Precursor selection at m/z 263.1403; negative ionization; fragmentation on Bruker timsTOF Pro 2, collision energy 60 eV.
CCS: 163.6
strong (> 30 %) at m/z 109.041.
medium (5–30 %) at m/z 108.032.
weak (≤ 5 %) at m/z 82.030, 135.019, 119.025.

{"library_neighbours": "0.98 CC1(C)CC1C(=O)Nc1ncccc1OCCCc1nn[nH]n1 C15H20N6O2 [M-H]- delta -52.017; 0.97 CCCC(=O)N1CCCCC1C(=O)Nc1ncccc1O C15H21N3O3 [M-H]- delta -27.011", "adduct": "[M-H]-", "neutral_mass": "264.1474", "candidate_formulas": "C14H20N2O3 (+0.7 ppm), C7H20N8OS (-1.9 ppm), C12H25O4P (-5.6 ppm), C7H17FN8O2 (+6.5 ppm), C12H17FN6 (-8.7 ppm); 13 CHNOPSFCl formulas within 10 ppm", "formula": "C14H20N2O3", "precursor_ion": "C14H19N2O3-", "fragments": "109.041 C5H5N2O-; 108.032 C5H4N2O-; 82.030 C4H4NO-", "rdbe": "6", "smiles": "CC(C)C1OCCCC1C(=O)Nc1ncccc1O", "name": "N-(3-hydroxypyridin-2-yl)-2-(propan-2-yl)oxane-3-carboxamide"}
